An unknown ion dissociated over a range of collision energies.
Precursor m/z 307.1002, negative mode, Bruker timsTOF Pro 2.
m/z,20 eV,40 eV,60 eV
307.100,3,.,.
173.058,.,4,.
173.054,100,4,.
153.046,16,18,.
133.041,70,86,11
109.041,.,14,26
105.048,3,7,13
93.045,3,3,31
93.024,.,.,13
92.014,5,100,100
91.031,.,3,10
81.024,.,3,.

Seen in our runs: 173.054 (C7H7F2N2O-) tops the low-energy scan, 92.014 (C5H2NO-) tops the high-energy scan.
- Adduct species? [M-H]-
- Neutral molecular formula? C14H14F2N4O2
- Elucidated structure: c1cnccc1CNC(=O)Nc1cccc(OCC(F)F)n1
